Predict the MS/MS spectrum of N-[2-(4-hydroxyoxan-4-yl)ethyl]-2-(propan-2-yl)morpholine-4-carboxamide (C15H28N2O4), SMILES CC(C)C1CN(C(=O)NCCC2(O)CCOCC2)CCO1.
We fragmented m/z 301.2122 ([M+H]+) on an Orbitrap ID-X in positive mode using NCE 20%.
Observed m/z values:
strong (>30%): 130.1227 [C7H16NO+] 156.1020 [C8H14NO2+] 185.1287 [C9H17N2O2+] 283.2022 [C15H27N2O3+]
medium (5-30%): 173.1287 [C8H17N2O2+] 203.1393 [C9H19N2O3+] 253.1915 [C14H25N2O2+] 265.1915 [C15H25N2O2+]
weak (<5%): 74.0601 [C3H8NO+] 93.0699 [C7H9+] 301.2129 [C15H29N2O4+]
